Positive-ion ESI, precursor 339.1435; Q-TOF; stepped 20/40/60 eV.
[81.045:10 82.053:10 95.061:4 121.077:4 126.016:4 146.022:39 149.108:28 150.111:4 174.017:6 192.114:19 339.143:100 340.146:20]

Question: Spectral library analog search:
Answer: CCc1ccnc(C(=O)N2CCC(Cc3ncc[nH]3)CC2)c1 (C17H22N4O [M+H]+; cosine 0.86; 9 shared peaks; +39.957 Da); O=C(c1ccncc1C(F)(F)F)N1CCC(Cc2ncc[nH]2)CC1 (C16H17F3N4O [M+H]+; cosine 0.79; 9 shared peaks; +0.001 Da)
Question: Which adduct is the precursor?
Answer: [M+H]+
Question: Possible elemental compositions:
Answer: C13H18F4N4O2 (-1.1 ppm), C8H19ClF4N8 (+1.5 ppm), C16H17F3N4O (+2.3 ppm), C14H14N10O (+3.0 ppm), C13H24ClFN4OS (+5.6 ppm); 56 CHNOPSFCl formulas within 10 ppm
Question: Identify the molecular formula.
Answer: C16H17F3N4O
Question: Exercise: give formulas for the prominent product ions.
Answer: 192.114 C10H14N3O+; 174.017 C7H3F3NO+; 146.022 C6H3F3N+; 82.053 C4H6N2+; 81.045 C4H5N2+
Question: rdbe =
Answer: 9
Question: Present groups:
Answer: amide; pyridine; piperidine; imidazole; trifluoromethyl
Question: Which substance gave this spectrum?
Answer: 2-{4-[(1H-imidazol-2-yl)methyl]piperidine-1-carbonyl}-3-(trifluoromethyl)pyridine
Question: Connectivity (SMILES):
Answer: O=C(c1ncccc1C(F)(F)F)N1CCC(Cc2ncc[nH]2)CC1
